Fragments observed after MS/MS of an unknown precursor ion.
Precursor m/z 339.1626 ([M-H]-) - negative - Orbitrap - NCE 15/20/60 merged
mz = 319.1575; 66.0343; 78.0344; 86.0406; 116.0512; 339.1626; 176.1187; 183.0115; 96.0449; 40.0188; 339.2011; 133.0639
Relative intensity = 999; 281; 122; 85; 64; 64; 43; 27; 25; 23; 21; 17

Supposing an [M-H]- ion, M works out to 339.1626 + 1.0073 = 340.1699 Da.
Candidates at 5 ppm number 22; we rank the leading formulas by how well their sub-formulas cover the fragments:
C16H22F2N4O2 -3.5 ppm, 100%
C16H30F2OS2 -2.2 ppm, 61%
C19H21FN4O -0.2 ppm, 41%
C9H19F3N10O +1.0 ppm, 39%
C11H25FN6O3S +1.7 ppm, 37%
C16H22F2N4O2 explains m/z 66.0343 as C4H4N-, a fragment for which C16H30F2OS2 has no subformula.
The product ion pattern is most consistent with C16H22F2N4O2 (mass error -3.5 ppm, RDBE 7).
Assign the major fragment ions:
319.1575 C16H20FN4O2-, loss of hydrogen fluoride (FH)
116.0512 C5H7FNO-, loss of C11H14FN3O
86.0406 C4H5FN-, loss of C12H16FN3O2
78.0344 C5H4N-, loss of C11H17F2N3O2
66.0343 C4H4N-, loss of C12H17F2N3O2
Here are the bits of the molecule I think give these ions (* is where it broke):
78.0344 *c1ccc(*)nc1
The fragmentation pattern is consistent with O=C(Nc1ccc(N2CCCCC2)nc1)N1CCOCC(F)(F)C1, formula C16H22F2N4O2.
